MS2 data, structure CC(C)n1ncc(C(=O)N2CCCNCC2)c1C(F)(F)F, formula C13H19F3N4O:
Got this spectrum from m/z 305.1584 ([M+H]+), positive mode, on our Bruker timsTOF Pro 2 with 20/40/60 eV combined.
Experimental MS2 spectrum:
mz 163.0121, intensity 100 / mz 305.1589, intensity 39 / mz 205.0587, intensity 25 / mz 285.1531, intensity 22 / mz 143.0057, intensity 8 / mz 262.1168, intensity 7 / mz 87.0043, intensity 7 / mz 115.9947, intensity 2
